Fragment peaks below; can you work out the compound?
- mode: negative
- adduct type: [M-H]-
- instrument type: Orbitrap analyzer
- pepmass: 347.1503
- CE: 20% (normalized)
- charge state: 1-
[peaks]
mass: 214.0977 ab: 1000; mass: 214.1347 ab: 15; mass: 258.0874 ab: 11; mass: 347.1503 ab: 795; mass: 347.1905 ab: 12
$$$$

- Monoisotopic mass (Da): 348.1586
- Proposed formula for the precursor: C20H19N4O2-
- Fragment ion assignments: 214.0977 C12H12N3O-
- The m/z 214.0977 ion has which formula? C12H12N3O-
- Assign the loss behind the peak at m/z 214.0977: C8H7NO
- Chemical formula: C20H20N4O2
- RDBE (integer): 13
- Functional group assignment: amide, benzene ring, pyrazole
- Putative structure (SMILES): Cc1ccccc1NC(=O)c1cc(C(=O)Nc2ccccc2C)n(C)n1
